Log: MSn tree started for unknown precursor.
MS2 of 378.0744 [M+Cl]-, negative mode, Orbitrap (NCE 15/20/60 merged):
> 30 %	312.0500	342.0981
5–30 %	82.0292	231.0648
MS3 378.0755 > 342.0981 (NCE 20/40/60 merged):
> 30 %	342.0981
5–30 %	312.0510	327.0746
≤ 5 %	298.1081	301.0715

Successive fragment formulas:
C18H17ClNO6- -(ClH)-> C18H16NO6-
Formula: C18H17NO6
Class: Benzenoids > Benzene and substituted derivatives
Smiles: CC12C(=O)C(=C(C)N)C(=O)C=C1Oc1c(C(C)=O)c(O)c(C)c(O)c12
Name: Usenamine A
